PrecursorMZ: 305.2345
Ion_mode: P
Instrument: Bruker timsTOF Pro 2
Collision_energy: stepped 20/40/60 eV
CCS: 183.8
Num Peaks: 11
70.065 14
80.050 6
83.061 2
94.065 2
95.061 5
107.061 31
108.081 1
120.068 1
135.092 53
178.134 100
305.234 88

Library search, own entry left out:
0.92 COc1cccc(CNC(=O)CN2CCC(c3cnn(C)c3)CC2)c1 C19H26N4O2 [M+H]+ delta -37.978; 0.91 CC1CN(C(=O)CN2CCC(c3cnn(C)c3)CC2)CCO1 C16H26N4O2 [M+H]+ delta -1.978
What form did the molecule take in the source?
[M+H]+
Formula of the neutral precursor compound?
C17H28N4O
2D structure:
Cc1n[nH]cc1C1CCN(CC(=O)N2CCCCC2C)CC1
